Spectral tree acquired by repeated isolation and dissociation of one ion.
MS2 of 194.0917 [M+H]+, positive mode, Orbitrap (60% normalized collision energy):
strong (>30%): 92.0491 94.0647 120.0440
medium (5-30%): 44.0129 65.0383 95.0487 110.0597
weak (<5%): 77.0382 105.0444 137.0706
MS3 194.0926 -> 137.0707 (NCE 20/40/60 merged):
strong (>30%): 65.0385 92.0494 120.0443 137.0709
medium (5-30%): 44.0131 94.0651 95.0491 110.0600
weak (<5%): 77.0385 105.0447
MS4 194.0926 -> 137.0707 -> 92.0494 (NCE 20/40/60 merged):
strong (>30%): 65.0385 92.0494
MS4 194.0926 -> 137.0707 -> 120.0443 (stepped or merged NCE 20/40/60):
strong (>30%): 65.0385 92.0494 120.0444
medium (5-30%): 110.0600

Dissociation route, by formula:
C9H12N3O2+ -(C2H3NO)-> C7H9N2O+ -(CH3NO)-> C6H6N+
C9H12N3O2+ -(C2H3NO)-> C7H9N2O+ -(H3N)-> C7H6NO+
{"formula": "C9H11N3O2", "smiles": "c1cc(C(N)=O)ccc1NC(=O)CN", "name": "4-(2-aminoacetamido)benzamide"}
